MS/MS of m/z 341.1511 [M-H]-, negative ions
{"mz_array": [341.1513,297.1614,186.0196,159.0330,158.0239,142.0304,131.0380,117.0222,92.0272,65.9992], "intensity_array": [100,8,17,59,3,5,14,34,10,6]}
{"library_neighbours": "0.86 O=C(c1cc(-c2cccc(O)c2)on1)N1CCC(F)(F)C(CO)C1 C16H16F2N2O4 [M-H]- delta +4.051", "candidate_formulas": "C19H22N2O4 (+1.2 ppm), C9H20F6N6O (-5.6 ppm), C11H27ClN6O2S (-6.1 ppm), C19H23ClN4 (-8.0 ppm); 56 CHNOPSFCl formulas within 10 ppm", "formula": "C19H22N2O4", "fragments": "186.0196 C10H4NO3-, 159.0330 C9H5NO2-, 131.0380 C8H5NO-", "smiles": "O=C(c1cc(-c2cccc(O)c2)on1)N1CCC(C2CCOC2)CC1", "instrument": "Bruker timsTOF Pro 2", "collision_energy": "20/40/60 eV combined", "ccs": "197.1"}
